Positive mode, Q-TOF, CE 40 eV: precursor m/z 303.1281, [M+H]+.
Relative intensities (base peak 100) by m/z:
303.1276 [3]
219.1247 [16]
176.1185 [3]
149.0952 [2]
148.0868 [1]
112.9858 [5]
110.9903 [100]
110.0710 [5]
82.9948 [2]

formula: C15H18N4OS
smiles: C1CCc2nnc(C3CCN(C(=O)c4cccs4)CC3)n21
